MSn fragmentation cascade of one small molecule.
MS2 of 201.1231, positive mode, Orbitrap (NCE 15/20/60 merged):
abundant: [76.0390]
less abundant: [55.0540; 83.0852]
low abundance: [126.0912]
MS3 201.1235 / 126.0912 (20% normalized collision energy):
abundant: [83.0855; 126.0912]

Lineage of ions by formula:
C9H17N2O3+, minus C2H5NO2 gives C7H12NO+
Selected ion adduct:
[M+H]+
Formula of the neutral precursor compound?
C9H16N2O3
Chemical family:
Organic acids and derivatives / Carboxylic acids and derivatives
Predicted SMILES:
O=C(O)CNC(=O)NC1CCCCC1
Compound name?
N-[(CYCLOHEXYLAMINO)CARBONYL]GLYCINE
